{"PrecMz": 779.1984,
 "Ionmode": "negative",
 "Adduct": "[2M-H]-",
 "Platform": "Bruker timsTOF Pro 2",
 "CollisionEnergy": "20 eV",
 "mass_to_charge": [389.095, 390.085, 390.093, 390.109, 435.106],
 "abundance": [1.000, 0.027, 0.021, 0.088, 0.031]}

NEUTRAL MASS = 390.1032
FORMULA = C14H22N4O5S2
